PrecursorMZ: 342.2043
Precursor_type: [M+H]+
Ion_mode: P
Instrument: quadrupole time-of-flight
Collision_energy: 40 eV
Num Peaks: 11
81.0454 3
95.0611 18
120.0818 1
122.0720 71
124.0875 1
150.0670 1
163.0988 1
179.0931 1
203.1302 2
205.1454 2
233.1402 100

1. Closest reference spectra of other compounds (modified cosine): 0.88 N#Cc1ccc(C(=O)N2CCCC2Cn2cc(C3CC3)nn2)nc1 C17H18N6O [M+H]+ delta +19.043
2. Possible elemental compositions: C17H23N7O (+1.8 ppm), C15H28N5O2P (-3.0 ppm), C17H31N3S2 (+3.2 ppm), C11H25F2N7O3 (-4.9 ppm), C21H27NO3 (-6.1 ppm); 32 CHNOPSFCl formulas within 10 ppm
3. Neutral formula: C17H23N7O
4. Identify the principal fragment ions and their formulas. 233.1402 C12H17N4O+; 122.0720 C6H8N3+; 95.0611 C5H7N2+
5. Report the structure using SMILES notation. CNc1nc(C)cc(C(=O)N2CCCC2Cn2cc(C3CC3)nn2)n1
